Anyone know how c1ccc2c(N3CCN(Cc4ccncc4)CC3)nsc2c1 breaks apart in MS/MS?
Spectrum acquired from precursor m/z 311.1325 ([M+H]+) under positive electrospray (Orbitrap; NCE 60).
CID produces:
moderate (5–30 %): 150.0242; 163.0320; 82.0647; 136.0212; 98.0834; 133.0756; 175.0320
intense (> 30 %): 177.0478; 80.0490; 151.0320; 106.0647; 92.0490
